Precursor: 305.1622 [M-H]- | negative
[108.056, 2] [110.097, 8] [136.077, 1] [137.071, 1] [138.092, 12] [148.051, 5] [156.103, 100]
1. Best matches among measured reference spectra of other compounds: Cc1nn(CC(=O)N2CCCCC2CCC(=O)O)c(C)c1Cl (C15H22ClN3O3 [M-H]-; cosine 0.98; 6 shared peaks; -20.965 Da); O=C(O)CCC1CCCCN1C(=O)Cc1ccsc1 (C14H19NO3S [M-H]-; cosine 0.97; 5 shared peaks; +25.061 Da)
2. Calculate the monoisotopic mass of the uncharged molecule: 306.1692
3. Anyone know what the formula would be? C15H22N4O3
4. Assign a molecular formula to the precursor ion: C15H21N4O3-
5. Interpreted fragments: 156.103 C8H14NO2-; 148.051 C7H6N3O-; 138.092 C8H12NO-; 110.097 C7H12N-
6. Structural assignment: O=C(O)CCC1CCCCN1C(=O)Cn1cc(C2CC2)nn1
7. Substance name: 3-{1-[2-(4-cyclopropyl-1H-1,2,3-triazol-1-yl)acetyl]piperidin-2-yl}propanoic acid
8. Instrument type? Bruker timsTOF Pro 2
9. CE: 40 eV
10. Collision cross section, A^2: 172.4
